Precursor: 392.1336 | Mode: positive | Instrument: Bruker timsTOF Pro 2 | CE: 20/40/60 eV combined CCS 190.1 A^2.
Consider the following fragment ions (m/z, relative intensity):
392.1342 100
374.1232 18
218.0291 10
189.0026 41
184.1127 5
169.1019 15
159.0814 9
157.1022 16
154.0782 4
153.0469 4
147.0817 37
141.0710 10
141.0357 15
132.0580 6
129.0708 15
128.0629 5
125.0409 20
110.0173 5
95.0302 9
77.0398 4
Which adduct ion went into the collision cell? [M+H]+. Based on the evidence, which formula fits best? C20H22FNO4S. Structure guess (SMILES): C1CN(S(=O)(=O)c2ccc(OC)c(F)c2)CCC12OCCc1ccccc12.
